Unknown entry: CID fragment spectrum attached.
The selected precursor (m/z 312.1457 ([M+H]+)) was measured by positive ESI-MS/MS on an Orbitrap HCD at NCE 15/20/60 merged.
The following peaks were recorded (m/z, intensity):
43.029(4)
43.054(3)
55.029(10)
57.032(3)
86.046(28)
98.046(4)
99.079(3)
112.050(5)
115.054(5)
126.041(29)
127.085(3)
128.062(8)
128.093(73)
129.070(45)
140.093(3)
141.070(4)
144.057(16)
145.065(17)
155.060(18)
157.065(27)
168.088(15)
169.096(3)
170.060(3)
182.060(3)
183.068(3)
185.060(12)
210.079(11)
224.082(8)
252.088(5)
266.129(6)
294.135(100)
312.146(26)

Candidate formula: C16H17N5O2. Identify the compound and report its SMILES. CCCn1nnc(NC(=O)COc2ccc3ccccc3c2)n1.
